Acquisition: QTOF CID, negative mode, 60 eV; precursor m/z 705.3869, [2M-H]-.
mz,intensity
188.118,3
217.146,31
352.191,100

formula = C18H23N7O
fragments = 352.191 C18H22N7O-; 217.146 C12H17N4-
smiles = CNc1cnc(C(=O)N2CC(c3nc(C4CC4)n[nH]3)C(C3CC3)C2)cn1
